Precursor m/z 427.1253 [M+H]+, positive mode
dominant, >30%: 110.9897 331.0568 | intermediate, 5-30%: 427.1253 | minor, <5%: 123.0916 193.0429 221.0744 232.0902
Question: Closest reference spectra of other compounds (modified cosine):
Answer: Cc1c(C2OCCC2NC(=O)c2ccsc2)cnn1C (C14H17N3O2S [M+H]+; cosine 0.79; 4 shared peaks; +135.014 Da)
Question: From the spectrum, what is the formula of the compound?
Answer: C21H22N4O2S2
Question: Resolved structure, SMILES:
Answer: CCOc1cccc2sc(N(CCn3nc(C)cc3C)C(=O)c3cccs3)nc12
Question: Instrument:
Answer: Orbitrap ID-X
Question: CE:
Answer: stepped or merged NCE 20/30/60
